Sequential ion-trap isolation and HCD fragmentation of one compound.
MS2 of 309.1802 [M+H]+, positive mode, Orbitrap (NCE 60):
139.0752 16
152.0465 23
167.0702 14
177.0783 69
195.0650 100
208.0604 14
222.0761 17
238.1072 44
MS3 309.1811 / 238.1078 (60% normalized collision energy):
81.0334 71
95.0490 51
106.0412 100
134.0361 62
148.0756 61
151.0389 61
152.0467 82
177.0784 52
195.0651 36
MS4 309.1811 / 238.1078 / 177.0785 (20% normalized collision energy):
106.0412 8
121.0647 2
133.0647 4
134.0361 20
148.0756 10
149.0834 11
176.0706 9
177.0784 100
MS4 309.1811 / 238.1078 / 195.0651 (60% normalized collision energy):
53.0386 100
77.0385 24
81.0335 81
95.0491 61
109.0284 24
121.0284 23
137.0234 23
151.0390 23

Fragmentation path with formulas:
C16H25N2O4+, minus C4H9N gives C12H16NO4+, minus C2H5O2 gives C10H11NO2+
C16H25N2O4+, minus C4H9N gives C12H16NO4+, minus C2H5N gives C10H11O4+
1. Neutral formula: C16H24N2O4
2. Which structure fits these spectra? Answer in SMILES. COc1cc(C(=O)NCCN2CCCC2)cc(OC)c1OC
3. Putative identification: 3,4,5-trimethoxy-N-[2-(1-pyrrolidinyl)ethyl]benzamide
